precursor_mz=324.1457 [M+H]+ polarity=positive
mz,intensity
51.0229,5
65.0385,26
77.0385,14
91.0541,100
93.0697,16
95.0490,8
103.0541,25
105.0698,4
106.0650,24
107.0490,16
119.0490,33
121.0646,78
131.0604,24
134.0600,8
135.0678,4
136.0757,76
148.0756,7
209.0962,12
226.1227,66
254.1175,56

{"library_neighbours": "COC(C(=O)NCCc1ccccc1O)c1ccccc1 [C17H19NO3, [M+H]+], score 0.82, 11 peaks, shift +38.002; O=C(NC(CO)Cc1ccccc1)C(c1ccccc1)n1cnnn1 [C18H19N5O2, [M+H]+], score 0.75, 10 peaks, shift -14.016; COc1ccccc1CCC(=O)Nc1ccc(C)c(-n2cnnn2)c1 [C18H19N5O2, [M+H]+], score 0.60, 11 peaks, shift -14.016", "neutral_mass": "323.1382", "formula": "C17H17N5O2", "class": "Phenylacetamides", "groups": "amide, phenol, benzene ring", "smiles": "O=C(NCCc1ccc(O)cc1)C(c1ccccc1)n1cnnn1", "instrument": "Orbitrap ID-X, MSn scans merged into one pseudo-MS2", "collision_energy": "NCE 15/20/40/60 merged"}
